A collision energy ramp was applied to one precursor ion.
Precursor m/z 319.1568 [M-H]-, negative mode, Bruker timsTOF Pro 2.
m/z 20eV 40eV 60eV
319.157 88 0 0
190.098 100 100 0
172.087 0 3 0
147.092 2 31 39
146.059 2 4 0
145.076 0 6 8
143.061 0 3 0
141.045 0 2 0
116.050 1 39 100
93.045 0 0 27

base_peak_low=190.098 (C10H12N3O-); base_peak_high=116.050 (C8H6N-)
Which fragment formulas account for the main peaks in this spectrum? 190.098 C10H12N3O-; 147.092 C9H11N2-; 116.050 C8H6N-; 93.045 C5H5N2-. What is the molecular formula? C19H20N4O. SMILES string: O=C(NCc1cc2ccccc2[nH]1)c1ccc(NCC2CC2)nc1.
